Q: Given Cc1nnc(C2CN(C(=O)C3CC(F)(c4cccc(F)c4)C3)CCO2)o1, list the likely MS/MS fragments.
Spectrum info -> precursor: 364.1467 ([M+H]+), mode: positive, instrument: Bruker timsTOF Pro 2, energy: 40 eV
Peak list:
strong (>30%): 147.0613 170.0932
medium (5-30%): 86.0611 [C4H8NO+] 141.0667 127.0550 [C7H8FO+] 146.0532 167.0675 [C10H9F2+] 175.0563 128.0828 [C5H10N3O+] 85.0410 [C3H5N2O+]
weak (<5%): 99.0560 [C4H7N2O+] 238.1044 [C13H14F2NO+]
Collision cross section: 182.7
